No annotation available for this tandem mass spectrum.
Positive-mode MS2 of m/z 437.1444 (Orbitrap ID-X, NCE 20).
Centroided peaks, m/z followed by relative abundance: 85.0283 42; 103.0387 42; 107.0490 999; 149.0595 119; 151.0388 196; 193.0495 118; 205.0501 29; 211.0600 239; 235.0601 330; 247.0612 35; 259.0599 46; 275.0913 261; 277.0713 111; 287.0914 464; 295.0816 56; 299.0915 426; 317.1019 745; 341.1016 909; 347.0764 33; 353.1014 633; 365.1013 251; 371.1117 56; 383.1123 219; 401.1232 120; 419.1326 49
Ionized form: [M+H]+. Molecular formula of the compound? C21H24O10. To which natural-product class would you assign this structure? Shikimates and Phenylpropanoids / Flavonoids. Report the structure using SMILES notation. O=C(CCc1ccc(O)cc1)c1c(O)cc(O)c(C2OC(CO)C(O)C(O)C2O)c1O. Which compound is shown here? Nothofagin.
